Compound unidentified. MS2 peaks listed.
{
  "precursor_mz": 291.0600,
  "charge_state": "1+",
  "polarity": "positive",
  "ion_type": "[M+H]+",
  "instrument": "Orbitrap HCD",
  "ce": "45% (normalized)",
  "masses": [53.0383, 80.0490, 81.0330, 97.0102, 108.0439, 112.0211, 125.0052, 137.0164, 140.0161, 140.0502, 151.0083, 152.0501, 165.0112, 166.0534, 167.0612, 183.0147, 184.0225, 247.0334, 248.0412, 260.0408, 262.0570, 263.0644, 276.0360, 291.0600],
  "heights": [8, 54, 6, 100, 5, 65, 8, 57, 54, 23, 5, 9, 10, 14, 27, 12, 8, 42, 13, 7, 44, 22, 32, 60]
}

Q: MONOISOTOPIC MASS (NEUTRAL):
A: 290.0525
Q: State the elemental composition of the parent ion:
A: C14H12FN2O2S+
Q: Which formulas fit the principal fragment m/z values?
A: 262.0570 C13H11FN2OS+; 247.0334 C12H8FN2OS+; 137.0164 C6H5N2S+
Q: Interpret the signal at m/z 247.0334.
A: C12H8FN2OS+
Q: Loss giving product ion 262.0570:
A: CHO
Q: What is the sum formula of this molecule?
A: C14H11FN2O2S
Q: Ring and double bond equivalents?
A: 10
Q: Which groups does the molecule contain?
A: methoxy; aniline nitrogen; benzene ring; furan; thiazole; aryl fluoride
Q: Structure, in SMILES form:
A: COc1ccc(Nc2nc(-c3ccoc3)cs2)cc1F
